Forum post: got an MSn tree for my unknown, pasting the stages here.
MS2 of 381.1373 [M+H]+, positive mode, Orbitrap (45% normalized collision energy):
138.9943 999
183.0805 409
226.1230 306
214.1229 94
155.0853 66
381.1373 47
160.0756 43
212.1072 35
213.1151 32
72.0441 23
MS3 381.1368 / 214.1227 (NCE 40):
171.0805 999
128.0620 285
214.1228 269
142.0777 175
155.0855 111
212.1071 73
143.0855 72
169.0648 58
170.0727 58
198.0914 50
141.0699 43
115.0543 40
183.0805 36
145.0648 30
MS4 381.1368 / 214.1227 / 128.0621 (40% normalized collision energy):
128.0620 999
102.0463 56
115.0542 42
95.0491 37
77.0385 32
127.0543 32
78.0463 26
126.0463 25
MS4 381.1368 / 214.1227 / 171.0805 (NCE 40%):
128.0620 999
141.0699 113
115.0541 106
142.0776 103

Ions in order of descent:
C22H22ClN2O2+, minus C8H6ClNO gives C14H16NO+, minus C4H8NO gives C10H8+
C22H22ClN2O2+, minus C8H6ClNO gives C14H16NO+, minus C2H5N gives C12H11O+
formula	C22H21ClN2O2
smiles	O=C(c1ccc(Cl)cc1)N1CCC(=Cc2ccc(C3=NCCO3)cc2)CC1
